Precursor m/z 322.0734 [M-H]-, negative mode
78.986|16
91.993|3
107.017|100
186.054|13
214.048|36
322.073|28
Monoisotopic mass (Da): 323.0803
Which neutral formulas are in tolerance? C13H16F3NO3S (+1.2 ppm), C19H17NS2 (+1.3 ppm), C9H15FN5O5P (+3.7 ppm), C13H14ClN5O3 (+6.7 ppm); 65 CHNOPSFCl formulas within 10 ppm
Which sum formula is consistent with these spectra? C13H16F3NO3S
Precursor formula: C13H15F3NO3S-
What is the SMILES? c1(C(F)(F)F)ccc(CNC(=O)C(C)S(C)(=O)=O)c(C)c1
Give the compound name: 2-methanesulfonyl-N-{[2-methyl-4-(trifluoromethyl)phenyl]methyl}propanamide
Which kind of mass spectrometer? Bruker timsTOF Pro 2
Energy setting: 20 eV
Collision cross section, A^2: 170.2
